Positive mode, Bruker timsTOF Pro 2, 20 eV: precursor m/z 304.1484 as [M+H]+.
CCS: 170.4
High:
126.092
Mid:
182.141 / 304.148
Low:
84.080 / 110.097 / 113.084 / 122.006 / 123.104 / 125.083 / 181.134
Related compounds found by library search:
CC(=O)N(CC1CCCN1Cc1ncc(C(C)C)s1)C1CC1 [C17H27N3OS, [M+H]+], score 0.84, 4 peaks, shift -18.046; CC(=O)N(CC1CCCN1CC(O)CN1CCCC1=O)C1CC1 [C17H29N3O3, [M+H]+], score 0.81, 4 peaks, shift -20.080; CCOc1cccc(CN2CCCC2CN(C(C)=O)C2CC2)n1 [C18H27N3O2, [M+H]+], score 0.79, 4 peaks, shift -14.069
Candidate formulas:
C16H21N3OS (+1.9 ppm), C11H16F3N7 (-2.7 ppm), C18H22ClNO (+7.0 ppm); 28 CHNOPSFCl formulas within 10 ppm
Formula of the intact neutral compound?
C16H21N3OS
What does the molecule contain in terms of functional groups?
amide, tertiary amine, nitrile, pyrrolidine, thiophene
SMILES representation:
CC(=O)N(CC1CCCN1Cc1cc(C#N)cs1)C1CC1
